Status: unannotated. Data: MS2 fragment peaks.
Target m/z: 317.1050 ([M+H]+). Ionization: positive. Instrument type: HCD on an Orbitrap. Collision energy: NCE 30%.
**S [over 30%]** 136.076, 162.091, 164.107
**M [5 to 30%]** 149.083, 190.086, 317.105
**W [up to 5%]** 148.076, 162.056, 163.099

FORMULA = C17H17ClN2O2
SMILES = COc1ccc2c(c1)CCCN2C(=O)Nc1ccc(Cl)cc1
